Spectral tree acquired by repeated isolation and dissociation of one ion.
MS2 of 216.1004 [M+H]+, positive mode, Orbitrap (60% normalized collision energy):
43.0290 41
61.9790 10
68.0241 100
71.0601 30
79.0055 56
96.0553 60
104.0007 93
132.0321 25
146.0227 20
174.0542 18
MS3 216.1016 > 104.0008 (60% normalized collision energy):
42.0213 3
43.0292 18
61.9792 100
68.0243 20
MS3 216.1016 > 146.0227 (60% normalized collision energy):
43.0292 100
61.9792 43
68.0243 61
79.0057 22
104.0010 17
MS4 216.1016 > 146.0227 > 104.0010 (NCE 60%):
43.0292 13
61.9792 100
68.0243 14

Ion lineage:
C8H15ClN5+ -(C5H10)-> C3H5ClN5+ -(CH2N2)-> C2H3ClN3+
{"formula": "C8H14ClN5", "class": "Triazines / 1,3,5-triazines", "name": "atrazine", "smiles": "CCNc1nc(Cl)nc(NC(C)C)n1"}
